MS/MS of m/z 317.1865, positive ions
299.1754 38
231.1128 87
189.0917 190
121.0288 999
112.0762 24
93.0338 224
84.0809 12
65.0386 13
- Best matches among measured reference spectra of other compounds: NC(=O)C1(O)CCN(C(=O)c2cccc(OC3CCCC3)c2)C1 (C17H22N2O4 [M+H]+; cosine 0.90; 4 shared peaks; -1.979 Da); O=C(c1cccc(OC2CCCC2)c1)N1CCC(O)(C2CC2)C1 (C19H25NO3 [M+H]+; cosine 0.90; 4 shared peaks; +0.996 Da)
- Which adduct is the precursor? [M+H]+
- What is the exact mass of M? 316.1787
- Formula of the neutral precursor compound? C18H24N2O3
- Annotated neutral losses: H2O (water) to 299.1754
- Functional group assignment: amide, lactam, benzene ring
- Compound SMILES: O=C1CCCC(CNC(=O)c2cccc(OC3CCCC3)c2)N1
- Which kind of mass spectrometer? Bruker timsTOF Pro 2
- Energy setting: 40 eV
- CCS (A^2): 187.5
